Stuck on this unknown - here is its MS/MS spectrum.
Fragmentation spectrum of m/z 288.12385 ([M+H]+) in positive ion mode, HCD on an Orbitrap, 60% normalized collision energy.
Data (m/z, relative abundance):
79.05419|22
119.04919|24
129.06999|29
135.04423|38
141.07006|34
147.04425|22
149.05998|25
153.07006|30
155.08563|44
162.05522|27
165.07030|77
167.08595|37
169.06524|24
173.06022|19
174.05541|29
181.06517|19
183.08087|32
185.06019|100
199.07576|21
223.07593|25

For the [M+H]+ case the neutral comes to 288.12385 - 1.0073 = 287.1166 Da.
With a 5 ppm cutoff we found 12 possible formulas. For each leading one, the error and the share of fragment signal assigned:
C9H23ClN3O3P +0.1 ppm, 44%
C9H17N7O2S +0.5 ppm, 85%
C7H19FN5O4P +2.5 ppm, 97%
C16H17NO4 +2.8 ppm, 96%
Tie-break: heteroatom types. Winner C16H17NO4 (+2.8 ppm, RDBE 9); runner-up C7H19FN5O4P needs more element kinds.
Identify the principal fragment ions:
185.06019 C12H9O2+, loss of C4H9NO2
183.08087 C13H11O+, loss of C3H7NO3
167.08595 C13H11+, loss of C3H7NO4
165.07030 C13H9+, loss of C3H9NO4
135.04423 C8H7O2+, loss of C8H11NO2; methylenedioxybenzyl or methoxybenzoyl
Fragmentation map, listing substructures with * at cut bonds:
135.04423 *Cc1cc2c(cc1*)OCO2
Here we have Hippagine, C16H17NO4, whose SMILES is OC1C=C2C3CN(Cc4cc5c(cc43)OCO5)C2CC1O.
Molecule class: Organoheterocyclic compounds > Benzazepines
Most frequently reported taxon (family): Amaryllidaceae
